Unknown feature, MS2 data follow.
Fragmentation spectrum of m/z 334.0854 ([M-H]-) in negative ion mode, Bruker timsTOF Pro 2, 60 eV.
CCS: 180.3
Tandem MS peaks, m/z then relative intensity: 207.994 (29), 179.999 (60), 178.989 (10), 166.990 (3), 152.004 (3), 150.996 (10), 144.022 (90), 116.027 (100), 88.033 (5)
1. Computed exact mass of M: 335.0924
2. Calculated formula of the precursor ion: C17H17ClNO4-
3. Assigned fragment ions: 179.999 C9H5ClO2-; 178.989 C9H4ClO2-; 166.990 C8H4ClO2-; 150.996 C8H4ClO-
4. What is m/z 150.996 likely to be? C8H4ClO-
5. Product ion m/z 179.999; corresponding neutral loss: C8H12NO2
6. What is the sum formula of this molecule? C17H18ClNO4
7. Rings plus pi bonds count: 9
8. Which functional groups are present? phenol, tertiary amine, benzene ring, morpholine, aryl chloride
9. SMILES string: O=c1cc(CN2CCOC3CCCC32)c2cc(Cl)c(O)cc2o1
